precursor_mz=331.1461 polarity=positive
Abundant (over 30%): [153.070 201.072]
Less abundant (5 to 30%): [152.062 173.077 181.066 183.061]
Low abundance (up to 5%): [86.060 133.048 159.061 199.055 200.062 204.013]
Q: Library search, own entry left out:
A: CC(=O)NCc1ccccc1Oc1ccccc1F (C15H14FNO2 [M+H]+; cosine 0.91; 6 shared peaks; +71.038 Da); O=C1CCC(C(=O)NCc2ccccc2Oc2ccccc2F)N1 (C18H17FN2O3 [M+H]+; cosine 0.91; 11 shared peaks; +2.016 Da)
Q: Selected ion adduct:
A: [M+H]+
Q: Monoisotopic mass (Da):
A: 330.1380
Q: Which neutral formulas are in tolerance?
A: C18H19FN2O3 (+2.6 ppm), C8H17F3N8O3 (+3.8 ppm), C13H28ClFN2S2 (+6.6 ppm), C14H28Cl2O4 (+7.1 ppm); 61 CHNOPSFCl formulas within 10 ppm
Q: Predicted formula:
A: C18H19FN2O3
Q: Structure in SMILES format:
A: CC(=O)NC(C)C(=O)NCc1ccccc1Oc1ccccc1F
Q: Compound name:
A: 2-acetamido-N-{[2-(2-fluorophenoxy)phenyl]methyl}propanamide
Q: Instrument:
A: Bruker timsTOF Pro 2
Q: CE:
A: 40 eV
Q: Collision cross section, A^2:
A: 248.5
